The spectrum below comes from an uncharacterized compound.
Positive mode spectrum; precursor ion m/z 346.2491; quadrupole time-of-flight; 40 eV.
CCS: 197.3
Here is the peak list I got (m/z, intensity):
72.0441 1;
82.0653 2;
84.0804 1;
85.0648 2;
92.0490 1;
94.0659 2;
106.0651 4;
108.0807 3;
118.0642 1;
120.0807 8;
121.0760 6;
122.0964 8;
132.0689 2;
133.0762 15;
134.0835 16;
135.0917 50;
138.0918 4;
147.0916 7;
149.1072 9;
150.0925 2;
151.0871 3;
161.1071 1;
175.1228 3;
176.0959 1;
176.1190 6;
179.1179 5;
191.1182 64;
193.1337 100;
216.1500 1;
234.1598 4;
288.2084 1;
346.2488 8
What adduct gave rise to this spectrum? [M+H]+
Monoisotopic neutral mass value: 345.2416
What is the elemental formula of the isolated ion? C20H32N3O2+
Interpreted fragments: 193.1337 C11H17N2O+; 191.1182 C11H15N2O+; 149.1072 C9H13N2+; 135.0917 C8H11N2+; 134.0835 C8H10N2+; 133.0762 C8H9N2+; 122.0964 C8H12N+; 120.0807 C8H10N+
Formula: C20H31N3O2
Proposed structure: CCOC1CC(NCc2ccc(N3CCOC(C)C3)nc2)C12CCC2
